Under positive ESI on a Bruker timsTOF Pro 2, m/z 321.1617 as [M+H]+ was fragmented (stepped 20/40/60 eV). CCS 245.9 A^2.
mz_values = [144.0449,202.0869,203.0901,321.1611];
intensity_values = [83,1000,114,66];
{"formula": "C17H21FN2O3", "precursor_ion": "C17H22FN2O3+", "fragments": "144.0449 C9H6NO+", "rdbe": "8", "smiles": "COCCn1cc(C(=O)N2CC(F)CC2CO)c2ccccc21"}
